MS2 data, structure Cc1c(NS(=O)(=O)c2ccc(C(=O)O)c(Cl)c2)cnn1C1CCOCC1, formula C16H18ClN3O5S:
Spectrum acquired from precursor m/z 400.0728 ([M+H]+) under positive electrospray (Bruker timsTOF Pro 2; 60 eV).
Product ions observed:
Dominant, above 30% of base peak | 202.9569 [C7H4ClO3S+] / 154.9897 [C7H4ClO2+] / 110.0718 [C5H8N3+] / 97.0640 / 96.0562 [C4H6N3+]
Intermediate, 5-30% | 181.1223 / 152.0798 / 137.9877 / 124.0881 [C6H10N3+] / 123.0807 / 109.0641 / 108.0561 [C5H6N3+] / 99.0003 / 95.0616 [C5H7N2+] / 94.9950 / 85.0655 [C5H9O+] / 84.0694 / 83.0503 [C5H7O+] / 82.0549 / 67.0550 [C5H7+]
